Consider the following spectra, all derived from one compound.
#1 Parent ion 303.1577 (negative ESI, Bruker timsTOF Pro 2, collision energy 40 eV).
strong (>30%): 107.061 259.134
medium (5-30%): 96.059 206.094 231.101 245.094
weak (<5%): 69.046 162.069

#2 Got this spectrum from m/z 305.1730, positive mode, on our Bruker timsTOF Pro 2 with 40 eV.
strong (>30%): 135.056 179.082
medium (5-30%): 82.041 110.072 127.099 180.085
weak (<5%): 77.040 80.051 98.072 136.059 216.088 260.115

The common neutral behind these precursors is 304.1650 from 303.1577 as [M-H]-; 304.1657 from 305.1730 as [M+H]+.
MolecularFormula: C14H20N6O2
Label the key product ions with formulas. from the [M+H]+ precursor, 179.082 C9H11N2O2+; 135.056 C7H7N2O+; 127.099 C5H11N4+; 110.072 C5H8N3+; 82.041 C3H4N3+
Canonical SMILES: CCn1ncnc1CNC(=O)c1n[nH]c2c1CC(C)OC2C
